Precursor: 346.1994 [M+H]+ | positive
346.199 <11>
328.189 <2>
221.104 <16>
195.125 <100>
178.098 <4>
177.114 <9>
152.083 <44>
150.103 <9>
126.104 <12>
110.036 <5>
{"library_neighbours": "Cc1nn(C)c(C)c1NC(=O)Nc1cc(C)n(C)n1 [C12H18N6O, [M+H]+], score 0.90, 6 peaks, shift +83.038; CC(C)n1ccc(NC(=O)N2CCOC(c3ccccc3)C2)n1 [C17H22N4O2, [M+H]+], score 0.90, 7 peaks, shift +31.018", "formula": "C16H23N7O2", "fragments": "221.104 C10H13N4O2+; 195.125 C9H15N4O+; 178.098 C9H12N3O+; 177.114 C9H13N4+; 152.083 C7H10N3O+; 150.103 C8H12N3+; 126.104 C6H12N3+; 110.036 C4H4N3O+", "smiles": "CC(C)n1ccc(NC(=O)NC2CCCN(c3ccn(C)n3)C2=O)n1", "instrument": "Bruker timsTOF Pro 2", "collision_energy": "20 eV", "ccs": "185.6"}
